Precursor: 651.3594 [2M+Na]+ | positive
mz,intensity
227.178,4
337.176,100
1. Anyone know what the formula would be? C16H22N6O
2. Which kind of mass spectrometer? Bruker timsTOF Pro 2
3. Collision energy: 40 eV
4. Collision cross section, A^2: 265.3
